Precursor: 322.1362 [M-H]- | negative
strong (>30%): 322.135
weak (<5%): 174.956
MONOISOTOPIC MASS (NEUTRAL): 323.1434. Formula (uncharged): C19H18FN3O. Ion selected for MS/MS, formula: C19H17FN3O-. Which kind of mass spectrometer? Orbitrap ID-X. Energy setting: NCE 20%.
